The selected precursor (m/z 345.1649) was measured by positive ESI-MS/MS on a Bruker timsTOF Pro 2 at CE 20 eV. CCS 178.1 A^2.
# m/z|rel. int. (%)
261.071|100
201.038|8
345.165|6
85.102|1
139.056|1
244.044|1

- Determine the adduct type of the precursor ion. [M+H]+
- Chemical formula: C16H25FN2O3S
- Fragmentation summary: 261.071 C10H14FN2O3S+; 201.038 C9H10FO2S+
- Anyone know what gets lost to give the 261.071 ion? C6H12
- Proposed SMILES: CCC(C)(CC)NC(=O)NC(C)c1ccc(S(C)(=O)=O)c(F)c1
